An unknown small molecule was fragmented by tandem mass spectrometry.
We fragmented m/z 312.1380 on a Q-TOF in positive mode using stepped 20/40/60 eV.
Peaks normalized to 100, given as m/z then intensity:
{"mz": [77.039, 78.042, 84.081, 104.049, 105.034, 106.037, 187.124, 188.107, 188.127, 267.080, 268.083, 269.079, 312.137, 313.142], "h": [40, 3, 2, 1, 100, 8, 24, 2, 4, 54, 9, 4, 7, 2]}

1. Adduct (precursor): [M+H]+
2. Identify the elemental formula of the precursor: C14H22N3O3S+
3. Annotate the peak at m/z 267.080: C12H15N2O3S+
4. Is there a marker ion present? 105.034 = benzoyl; 77.039 = phenyl
5. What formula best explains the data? C14H21N3O3S
6. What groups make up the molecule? amide, sulfonamide, benzene ring, piperidine
7. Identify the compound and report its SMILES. C1C(NS(=O)(=O)N(C)C)CCCN1C(=O)c1ccccc1
